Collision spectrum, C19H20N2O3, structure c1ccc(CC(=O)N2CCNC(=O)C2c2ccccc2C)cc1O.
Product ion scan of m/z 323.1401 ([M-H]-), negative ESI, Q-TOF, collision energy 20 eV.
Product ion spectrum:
w [up to 5%]	254.1182 [C16H16NO2-]
m [5 to 30%]	189.1030 [C11H13N2O-]
s [over 30%]	133.0294 [C8H5O2-], 323.1407 [C19H19N2O3-]
CCS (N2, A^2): 181.5
